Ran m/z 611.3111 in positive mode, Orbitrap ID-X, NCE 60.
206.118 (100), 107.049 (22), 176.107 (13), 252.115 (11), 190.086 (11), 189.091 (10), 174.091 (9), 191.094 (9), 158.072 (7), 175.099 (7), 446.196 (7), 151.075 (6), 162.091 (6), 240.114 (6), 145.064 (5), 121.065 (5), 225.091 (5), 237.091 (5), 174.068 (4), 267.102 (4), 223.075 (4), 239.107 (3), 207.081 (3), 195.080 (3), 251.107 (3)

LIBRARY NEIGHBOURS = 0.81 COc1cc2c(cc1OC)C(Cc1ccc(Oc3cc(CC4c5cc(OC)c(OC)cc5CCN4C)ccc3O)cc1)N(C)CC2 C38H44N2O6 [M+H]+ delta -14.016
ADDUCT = [M+H]+
FORMULA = C37H42N2O6
FRAGMENTS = 252.115 C17H16O2+, 206.118 C12H16NO2+, 190.086 C11H12NO2+, 176.107 C11H14NO+, 107.049 C7H7O+
DIAGNOSTIC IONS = 107.049 = hydroxybenzyl
CLASS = Benzylisoquinolines
GROUPS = phenol; methoxy; tertiary amine; benzene ring
SMILES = COc1cc2c(cc1OC)C(Cc1ccc(O)c(Oc3cc4c(cc3OC)CCN(C)C4Cc3ccc(O)cc3)c1)N(C)CC2
NAME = Liensinine
MAIN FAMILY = Nelumbonaceae
